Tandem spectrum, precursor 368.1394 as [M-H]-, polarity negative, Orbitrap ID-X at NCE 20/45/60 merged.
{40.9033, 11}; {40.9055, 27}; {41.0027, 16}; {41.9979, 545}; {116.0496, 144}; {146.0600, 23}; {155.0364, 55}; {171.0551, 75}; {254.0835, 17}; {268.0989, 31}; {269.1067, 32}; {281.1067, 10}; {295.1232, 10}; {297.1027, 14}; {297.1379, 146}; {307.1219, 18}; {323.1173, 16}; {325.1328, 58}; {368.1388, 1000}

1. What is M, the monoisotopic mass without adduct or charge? 369.1477
2. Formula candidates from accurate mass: C14H25ClFN3O5 (0.0 ppm), C23H19N3O2 (-2.8 ppm), C15H26ClF2N3OS (+3.7 ppm), C17H24ClF4NO (-4.3 ppm), C10H18F3N9O3 (-4.9 ppm); 38 CHNOPSFCl formulas within 5 ppm
3. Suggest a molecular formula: C23H19N3O2
4. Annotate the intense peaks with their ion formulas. 297.1379 C21H17N2-; 116.0496 C8H6N-; 41.9979 CNO-
5. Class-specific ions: 41.9979 = cyanate
6. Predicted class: Indoles
7. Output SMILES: O=C1NC(=O)C(c2cn3c4c(cccc24)CCC3)C1c1c[nH]c2ccccc12
8. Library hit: Tivantinib
